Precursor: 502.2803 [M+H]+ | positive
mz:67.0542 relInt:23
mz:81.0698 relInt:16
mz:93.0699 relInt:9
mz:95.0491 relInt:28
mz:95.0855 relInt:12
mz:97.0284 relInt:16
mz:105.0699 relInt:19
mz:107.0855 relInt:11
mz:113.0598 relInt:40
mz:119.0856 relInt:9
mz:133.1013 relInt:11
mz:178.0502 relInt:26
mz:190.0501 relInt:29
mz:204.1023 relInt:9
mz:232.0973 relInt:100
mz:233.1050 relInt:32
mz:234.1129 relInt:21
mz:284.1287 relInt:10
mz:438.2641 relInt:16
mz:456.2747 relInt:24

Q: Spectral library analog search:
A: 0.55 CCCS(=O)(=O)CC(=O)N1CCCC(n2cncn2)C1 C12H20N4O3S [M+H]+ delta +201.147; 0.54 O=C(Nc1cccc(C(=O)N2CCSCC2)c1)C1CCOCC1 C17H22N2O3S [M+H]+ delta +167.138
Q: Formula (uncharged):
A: C28H39NO7
Q: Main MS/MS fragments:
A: 456.2747 C27H38NO5+, 233.1050 C13H15NO3+, 232.0973 C13H14NO3+, 190.0501 C10H8NO3+, 178.0502 C9H8NO3+, 113.0598 C6H9O2+, 95.0491 C6H7O+, 67.0542 C5H7+
Q: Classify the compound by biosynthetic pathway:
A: Terpenoids / Pseudoalkaloids / Isoindole alkaloids
Q: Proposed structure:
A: C(=O)(O)C(C(C)C)N1Cc2c(cc(O)c3c2OC2(C3)C(C)CCC3C(C)(C)C(O)C(O)CC32C)C1=O
Q: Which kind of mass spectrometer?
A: Orbitrap ID-X
Q: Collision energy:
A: NCE 60
